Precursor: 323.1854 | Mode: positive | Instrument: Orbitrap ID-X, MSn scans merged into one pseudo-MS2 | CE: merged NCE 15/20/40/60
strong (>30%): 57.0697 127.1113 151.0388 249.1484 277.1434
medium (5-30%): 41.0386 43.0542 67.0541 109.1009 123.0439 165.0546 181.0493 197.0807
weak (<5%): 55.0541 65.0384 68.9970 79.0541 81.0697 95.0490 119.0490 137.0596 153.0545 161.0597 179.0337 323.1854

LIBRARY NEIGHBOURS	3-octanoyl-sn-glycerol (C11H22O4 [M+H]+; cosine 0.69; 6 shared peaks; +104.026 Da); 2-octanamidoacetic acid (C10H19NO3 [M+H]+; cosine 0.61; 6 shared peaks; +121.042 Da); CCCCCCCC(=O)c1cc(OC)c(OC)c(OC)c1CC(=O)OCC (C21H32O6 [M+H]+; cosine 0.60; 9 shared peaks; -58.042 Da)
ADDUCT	[M+H]+
NEUTRAL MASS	322.1780
CANDIDATE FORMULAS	C18H26O5 (+0.3 ppm), C19H30S2 (-2.4 ppm), C13H27ClN4O3 (+3.0 ppm); 14 CHNOPSFCl formulas within 5 ppm
FORMULA	C18H26O5
FRAGMENTS	277.1434 C16H21O4+; 249.1484 C15H21O3+; 151.0388 C8H7O3+; 127.1113 C8H15O+; 123.0439 C7H7O2+; 109.1009 C8H13+; 67.0541 C5H7+; 57.0697 C4H9+
CLASS	Organic oxygen compounds > Organooxygen compounds > Carbonyl compounds
SMILES	CCCCCCCC(=O)c1c(O)cc(O)cc1CC(=O)OCC
NAME	Cytosporone b
MAIN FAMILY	Diaporthaceae
